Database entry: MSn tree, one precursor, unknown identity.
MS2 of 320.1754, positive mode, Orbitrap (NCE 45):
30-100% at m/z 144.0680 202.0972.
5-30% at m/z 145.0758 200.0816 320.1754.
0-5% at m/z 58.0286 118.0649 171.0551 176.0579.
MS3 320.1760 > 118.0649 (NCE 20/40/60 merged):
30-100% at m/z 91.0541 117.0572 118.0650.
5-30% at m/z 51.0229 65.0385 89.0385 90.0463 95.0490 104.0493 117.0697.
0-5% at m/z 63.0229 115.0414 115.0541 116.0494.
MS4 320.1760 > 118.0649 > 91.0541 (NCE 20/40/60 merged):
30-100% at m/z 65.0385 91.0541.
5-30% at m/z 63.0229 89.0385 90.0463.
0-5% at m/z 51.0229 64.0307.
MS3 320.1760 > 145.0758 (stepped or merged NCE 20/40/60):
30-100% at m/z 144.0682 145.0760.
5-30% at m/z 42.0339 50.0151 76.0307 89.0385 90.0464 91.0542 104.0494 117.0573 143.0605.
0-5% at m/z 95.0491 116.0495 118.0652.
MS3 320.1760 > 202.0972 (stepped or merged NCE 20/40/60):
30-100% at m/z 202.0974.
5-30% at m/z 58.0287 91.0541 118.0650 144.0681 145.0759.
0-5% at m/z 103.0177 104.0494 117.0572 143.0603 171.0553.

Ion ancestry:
C20H22N3O+ -(C12H14N2O)-> C8H8N+ -(CHN)-> C7H7+
C20H22N3O+ -(C11H13NO)-> C9H9N2+
C20H22N3O+ -(C9H10)-> C11H12N3O+
Q: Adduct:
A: [M+H]+
Q: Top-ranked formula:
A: C20H21N3O
Q: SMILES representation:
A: Cc1ccc(C(C)N(C)C(=O)c2ccc(-n3ccnc3)cc2)cc1
